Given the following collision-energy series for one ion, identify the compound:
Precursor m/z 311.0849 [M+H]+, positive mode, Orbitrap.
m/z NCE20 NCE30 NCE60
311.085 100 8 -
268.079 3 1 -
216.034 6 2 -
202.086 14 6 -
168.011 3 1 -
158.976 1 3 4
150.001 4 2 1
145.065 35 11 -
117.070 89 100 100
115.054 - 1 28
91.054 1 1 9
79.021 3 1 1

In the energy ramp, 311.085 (C17H15N2O2S+) starts as the base peak and 117.070 (C9H9+) ends as it.
Formula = C17H14N2O2S
Name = 1-PHENYL-N-[3-(THIOPHEN-3-YL)-1,2-OXAZOL-5-YL]CYCLOPROPANE-1-CARBOXAMIDE
Smiles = O=C(Nc1cc(-c2ccsc2)no1)C1(c2ccccc2)CC1
